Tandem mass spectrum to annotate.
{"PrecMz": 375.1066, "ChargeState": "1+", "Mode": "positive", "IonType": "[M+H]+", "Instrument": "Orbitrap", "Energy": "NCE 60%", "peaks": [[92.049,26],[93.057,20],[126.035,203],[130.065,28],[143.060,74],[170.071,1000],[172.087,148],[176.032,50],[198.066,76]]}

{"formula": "C18H13F3N4O2", "smiles": "O=C(Nc1ccc(OC(F)F)cc1F)c1cccc(Nc2ncccn2)c1"}
